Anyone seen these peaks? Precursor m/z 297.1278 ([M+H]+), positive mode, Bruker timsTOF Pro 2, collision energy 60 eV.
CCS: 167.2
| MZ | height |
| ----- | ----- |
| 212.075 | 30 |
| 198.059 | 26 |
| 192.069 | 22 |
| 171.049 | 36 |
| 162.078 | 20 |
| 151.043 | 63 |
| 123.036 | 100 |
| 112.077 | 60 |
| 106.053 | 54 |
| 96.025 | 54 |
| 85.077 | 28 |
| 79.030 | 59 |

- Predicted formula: C12H14F2N6O
- Assign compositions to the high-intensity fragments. 171.049 C6H5F2N4+; 112.077 C6H10NO+; 79.030 C4H3N2+
- SMILES: CC(=O)N1CCN(c2ccc3nnc(C(F)F)n3n2)CC1
- Known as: 1-{4-[3-(difluoromethyl)-[1,2,4]triazolo[4,3-b]pyridazin-6-yl]piperazin-1-yl}ethan-1-one
